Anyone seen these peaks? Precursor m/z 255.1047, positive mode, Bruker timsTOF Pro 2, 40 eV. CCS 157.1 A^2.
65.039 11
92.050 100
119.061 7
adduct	[M+H]+
candidate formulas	C14H11FN4 (+2.6 ppm), C6H18N6OS2 (-3.7 ppm), C8H13F3N4O2 (-6.4 ppm); 19 CHNOPSFCl formulas within 10 ppm
formula	C14H11FN4
fragments	92.050 C6H6N+
smiles	Fc1cccc2c(NCc3cccnc3)ncnc12
